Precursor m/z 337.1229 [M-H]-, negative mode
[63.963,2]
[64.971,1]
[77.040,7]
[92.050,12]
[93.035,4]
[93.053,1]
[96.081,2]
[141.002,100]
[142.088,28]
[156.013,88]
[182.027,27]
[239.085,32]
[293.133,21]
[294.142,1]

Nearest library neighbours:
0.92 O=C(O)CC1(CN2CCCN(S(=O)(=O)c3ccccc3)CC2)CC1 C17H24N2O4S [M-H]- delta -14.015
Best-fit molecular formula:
C16H22N2O4S
Formula, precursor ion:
C16H21N2O4S-
Top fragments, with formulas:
239.085 C11H15N2O2S-, 182.027 C8H8NO2S-, 156.013 C6H6NO2S-, 142.088 C7H12NO2-, 141.002 C6H5O2S-
Identify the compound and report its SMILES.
O=C(O)C1(CN2CCCN(S(=O)(=O)c3ccccc3)CC2)CC1
Any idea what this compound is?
1-{[4-(benzenesulfonyl)-1,4-diazepan-1-yl]methyl}cyclopropane-1-carboxylic acid
Which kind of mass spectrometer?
Bruker timsTOF Pro 2
CE:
40 eV
Collision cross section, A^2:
174.6
